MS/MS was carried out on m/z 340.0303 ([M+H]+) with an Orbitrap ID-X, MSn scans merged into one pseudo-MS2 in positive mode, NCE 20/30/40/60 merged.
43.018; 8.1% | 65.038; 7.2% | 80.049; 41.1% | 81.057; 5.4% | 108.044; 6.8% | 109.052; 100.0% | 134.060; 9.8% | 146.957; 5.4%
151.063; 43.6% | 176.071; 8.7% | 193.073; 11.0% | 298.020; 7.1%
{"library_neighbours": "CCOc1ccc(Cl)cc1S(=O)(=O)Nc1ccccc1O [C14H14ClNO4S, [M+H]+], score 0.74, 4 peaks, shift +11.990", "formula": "C14H13NO5S2", "fragments": "193.073 C10H11NO3+; 176.071 C10H10NO2+; 151.063 C8H9NO2+; 134.060 C8H8NO+; 43.018 C2H3O+", "rdbe": "9", "smiles": "CC(=O)Oc1ccc(N(C(C)=O)S(=O)(=O)c2cccs2)cc1", "name": "4-[acetyl(2-thienylsulfonyl)amino]phenyl acetate"}
